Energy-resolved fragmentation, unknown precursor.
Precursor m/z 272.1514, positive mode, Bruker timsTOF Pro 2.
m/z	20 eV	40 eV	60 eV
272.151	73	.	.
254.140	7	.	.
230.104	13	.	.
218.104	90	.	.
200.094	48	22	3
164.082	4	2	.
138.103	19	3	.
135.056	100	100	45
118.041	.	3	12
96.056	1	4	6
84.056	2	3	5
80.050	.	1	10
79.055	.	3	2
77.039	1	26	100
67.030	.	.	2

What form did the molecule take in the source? [M+H]+. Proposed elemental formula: C14H17N5O. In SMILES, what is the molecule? O=C(Nc1ccnn1CC1CC1)c1cc(C2CC2)[nH]n1.
